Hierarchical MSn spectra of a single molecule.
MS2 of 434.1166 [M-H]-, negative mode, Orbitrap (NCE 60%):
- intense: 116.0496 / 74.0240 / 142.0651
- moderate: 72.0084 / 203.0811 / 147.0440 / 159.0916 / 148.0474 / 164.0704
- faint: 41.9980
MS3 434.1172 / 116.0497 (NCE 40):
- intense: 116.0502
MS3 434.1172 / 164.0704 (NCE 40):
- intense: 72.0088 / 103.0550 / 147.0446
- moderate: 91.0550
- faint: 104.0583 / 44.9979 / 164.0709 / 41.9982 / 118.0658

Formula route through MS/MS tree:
C23H20N3O4S-, minus C15H14N2O4S gives C8H6N-
FORMULA	C23H21N3O4S
SMILES	COc1ccc(-c2nc(CC(=O)NC(Cc3c[nH]c4ccccc34)C(=O)O)cs2)cc1
